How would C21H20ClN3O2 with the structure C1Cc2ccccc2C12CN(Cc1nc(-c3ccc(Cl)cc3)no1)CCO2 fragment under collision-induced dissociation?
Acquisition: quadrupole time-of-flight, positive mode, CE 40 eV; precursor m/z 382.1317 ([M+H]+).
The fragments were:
Abundant, > 30 % | 129.0709 [C10H9+],158.0974 [C11H12N+],202.1237 [C13H16NO+]
Less abundant, 5–30 % | 128.0630 [C10H8+],131.0863 [C10H11+],156.0819 [C11H10N+],157.0893 [C11H11N+],189.1159
CCS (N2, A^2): 195.9
